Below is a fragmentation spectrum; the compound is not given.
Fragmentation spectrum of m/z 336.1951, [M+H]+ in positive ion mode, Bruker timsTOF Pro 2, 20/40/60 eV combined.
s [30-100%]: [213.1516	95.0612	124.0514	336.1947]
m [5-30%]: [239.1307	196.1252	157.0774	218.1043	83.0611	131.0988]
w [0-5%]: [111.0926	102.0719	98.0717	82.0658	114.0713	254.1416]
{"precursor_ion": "C15H23FN7O+", "fragments": "239.1307 C11H16FN4O+; 213.1516 C10H18FN4+; 196.1252 C10H15FN3+; 157.0774 C7H10FN2O+; 124.0514 C5H6N3O+", "formula": "C15H22FN7O", "smiles": "n1(C)ccnc1CN1CC(F)CC1CNC(=O)Nc1ccnn1C"}
